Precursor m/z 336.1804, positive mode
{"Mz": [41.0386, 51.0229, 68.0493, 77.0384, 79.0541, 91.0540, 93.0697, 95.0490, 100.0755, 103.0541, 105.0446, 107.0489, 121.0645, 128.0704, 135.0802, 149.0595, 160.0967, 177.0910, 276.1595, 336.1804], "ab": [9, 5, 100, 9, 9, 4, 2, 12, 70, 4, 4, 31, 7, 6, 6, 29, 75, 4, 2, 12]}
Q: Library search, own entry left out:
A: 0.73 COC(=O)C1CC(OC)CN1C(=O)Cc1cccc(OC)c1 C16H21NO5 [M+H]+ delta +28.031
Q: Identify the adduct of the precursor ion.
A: [M+H]+
Q: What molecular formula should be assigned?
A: C18H25NO5
Q: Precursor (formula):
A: C18H26NO5+
Q: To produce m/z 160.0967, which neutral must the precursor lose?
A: C11H12O2
Q: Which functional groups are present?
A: ester; amide; methoxy; benzene ring; pyrrolidine
Q: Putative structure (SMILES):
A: CCOc1ccccc1CCC(=O)N1CC(OC)CC1C(=O)OC
Q: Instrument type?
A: Orbitrap ID-X, MSn scans merged into one pseudo-MS2
Q: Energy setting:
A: NCE 20/30/40/60 merged
